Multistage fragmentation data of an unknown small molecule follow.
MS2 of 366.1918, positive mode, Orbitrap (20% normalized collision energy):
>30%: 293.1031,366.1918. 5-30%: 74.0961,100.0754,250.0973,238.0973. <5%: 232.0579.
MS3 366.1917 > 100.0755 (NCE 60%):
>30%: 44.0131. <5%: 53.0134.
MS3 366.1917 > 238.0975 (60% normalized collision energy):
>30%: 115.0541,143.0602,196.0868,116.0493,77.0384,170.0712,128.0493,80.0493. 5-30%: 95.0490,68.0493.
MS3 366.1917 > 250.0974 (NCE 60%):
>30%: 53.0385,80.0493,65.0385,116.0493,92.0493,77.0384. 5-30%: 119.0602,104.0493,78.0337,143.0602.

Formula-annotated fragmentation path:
C20H24N5O2+ -(C15H14N4O)-> C5H10NO+
C20H24N5O2+ -(C6H12N2O)-> C14H12N3O+
C20H24N5O2+ -(C5H12N2O)-> C15H12N3O+
Anyone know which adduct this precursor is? [M+H]+
Formula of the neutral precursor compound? C20H23N5O2
Structure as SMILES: CCN(CC)C(=O)N1CCc2nc3cc(-c4ccccc4)[nH]n3c(=O)c2C1
Which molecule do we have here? N,N-diethyl-9-oxo-2-phenyl-1,5,6,9-tetrahydropyrazolo[1,5-a]pyrido[4,3-d]pyrimidine-7(8H)-carboxamide
